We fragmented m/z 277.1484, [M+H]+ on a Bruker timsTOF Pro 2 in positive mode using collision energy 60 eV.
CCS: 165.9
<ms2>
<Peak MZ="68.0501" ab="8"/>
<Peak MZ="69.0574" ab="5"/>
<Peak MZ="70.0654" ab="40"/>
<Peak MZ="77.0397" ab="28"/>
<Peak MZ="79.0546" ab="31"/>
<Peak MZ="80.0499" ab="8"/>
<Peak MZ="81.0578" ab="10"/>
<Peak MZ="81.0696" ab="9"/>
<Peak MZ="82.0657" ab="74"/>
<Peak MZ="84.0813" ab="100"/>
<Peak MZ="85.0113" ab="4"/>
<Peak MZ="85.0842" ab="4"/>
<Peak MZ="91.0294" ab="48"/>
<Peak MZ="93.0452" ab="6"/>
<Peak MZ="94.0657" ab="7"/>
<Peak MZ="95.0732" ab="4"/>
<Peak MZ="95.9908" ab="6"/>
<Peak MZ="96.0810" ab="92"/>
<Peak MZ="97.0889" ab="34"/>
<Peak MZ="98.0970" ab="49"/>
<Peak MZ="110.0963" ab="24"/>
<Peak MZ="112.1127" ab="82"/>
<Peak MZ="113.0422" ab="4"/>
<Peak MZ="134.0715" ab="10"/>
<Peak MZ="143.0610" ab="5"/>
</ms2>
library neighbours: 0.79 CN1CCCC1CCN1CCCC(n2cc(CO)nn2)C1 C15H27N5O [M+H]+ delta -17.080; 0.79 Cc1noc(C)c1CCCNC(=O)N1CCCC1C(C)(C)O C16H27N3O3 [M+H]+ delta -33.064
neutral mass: 276.1409
candidate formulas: C14H20N4S (+0.9 ppm), C12H22FN2O2P (+3.0 ppm), C6H19ClF2N8 (+8.0 ppm), C10H20N4O5 (-8.1 ppm); 15 CHNOPSFCl formulas within 10 ppm
formula: C14H20N4S
fragments: 112.1127 C7H14N+, 98.0970 C6H12N+, 96.0810 C6H10N+, 84.0813 C5H10N+, 82.0657 C5H8N+
smiles: Cc1nc(C)c(C#N)c(SCC2CCCN(C)C2)n1
name: 2,4-dimethyl-6-{[(1-methylpiperidin-3-yl)methyl]sulfanyl}pyrimidine-5-carbonitrile
